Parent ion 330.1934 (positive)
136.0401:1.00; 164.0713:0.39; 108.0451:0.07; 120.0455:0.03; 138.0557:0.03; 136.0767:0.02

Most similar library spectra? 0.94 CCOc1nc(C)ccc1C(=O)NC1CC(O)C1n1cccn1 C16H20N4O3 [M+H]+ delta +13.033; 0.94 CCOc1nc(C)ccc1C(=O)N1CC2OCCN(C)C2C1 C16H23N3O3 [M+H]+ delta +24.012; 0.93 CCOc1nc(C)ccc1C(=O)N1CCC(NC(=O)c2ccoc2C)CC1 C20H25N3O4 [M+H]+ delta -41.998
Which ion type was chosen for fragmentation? [M+H]+
Formula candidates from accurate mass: C17H23N5O2 (+2.9 ppm), C12H24ClN9 (+5.5 ppm), C12H29FN3O4P (-5.6 ppm), C13H29ClFN3O3 (-6.1 ppm); 25 CHNOPSFCl formulas within 10 ppm
Neutral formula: C17H23N5O2
What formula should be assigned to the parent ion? C17H24N5O2+
Assigned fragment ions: 164.0713 C9H10NO2+; 136.0401 C7H6NO2+; 120.0455 C7H6NO+; 108.0451 C6H6NO+
What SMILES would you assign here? CCOc1nc(C)ccc1C(=O)N1CCCC(Cn2cncn2)C1
MS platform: Bruker timsTOF Pro 2
Which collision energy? 40 eV
Collision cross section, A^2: 178.5
